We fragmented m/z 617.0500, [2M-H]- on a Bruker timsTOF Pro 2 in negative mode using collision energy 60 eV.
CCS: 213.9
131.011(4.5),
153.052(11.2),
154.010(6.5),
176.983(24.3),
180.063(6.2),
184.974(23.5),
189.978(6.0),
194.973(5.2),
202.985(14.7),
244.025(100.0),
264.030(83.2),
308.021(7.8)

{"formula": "C11H10F3NO4S", "groups": "carboxylic acid, sulfonamide, benzene ring, pyrrolidine, aryl fluoride", "smiles": "O=C(O)C1CCN(S(=O)(=O)c2ccc(F)c(F)c2F)C1"}
